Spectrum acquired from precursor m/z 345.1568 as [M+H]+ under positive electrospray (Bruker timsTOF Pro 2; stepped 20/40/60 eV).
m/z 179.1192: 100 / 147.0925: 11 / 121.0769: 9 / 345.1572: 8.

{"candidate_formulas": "C17H20N4O4 (+3.1 ppm), C11H22F2N4O6 (-3.5 ppm), C15H17FN8O (-4.1 ppm), C13H22FN6O2P (-8.9 ppm); 61 CHNOPSFCl formulas within 10 ppm", "formula": "C17H20N4O4", "rdbe": "10", "smiles": "COCCn1cc2c(n1)C(NC(=O)c1cncc(C(=O)O)c1)CCC2"}
